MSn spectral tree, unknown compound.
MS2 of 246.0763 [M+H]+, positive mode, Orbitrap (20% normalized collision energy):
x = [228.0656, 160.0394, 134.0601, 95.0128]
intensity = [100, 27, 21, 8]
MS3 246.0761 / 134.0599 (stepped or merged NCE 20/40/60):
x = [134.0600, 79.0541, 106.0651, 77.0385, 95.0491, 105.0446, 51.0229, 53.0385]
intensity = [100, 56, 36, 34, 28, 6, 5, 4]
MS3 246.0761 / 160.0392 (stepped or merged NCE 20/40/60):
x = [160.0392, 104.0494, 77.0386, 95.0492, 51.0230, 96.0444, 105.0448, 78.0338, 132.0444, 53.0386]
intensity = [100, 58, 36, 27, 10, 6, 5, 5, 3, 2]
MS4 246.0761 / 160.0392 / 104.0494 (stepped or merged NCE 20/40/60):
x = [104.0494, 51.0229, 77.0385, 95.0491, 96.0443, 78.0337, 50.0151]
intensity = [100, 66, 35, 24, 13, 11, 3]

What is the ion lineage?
C13H12NO4+, minus C5H4O3 gives C8H8NO+
C13H12NO4+, minus C4H6O2 gives C9H6NO2+, minus C2O2 gives C7H6N+
Q: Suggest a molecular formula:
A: C13H11NO4
Q: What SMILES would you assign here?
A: c1cc(C)c(NC(=O)c2ccco2)c(C(=O)O)c1
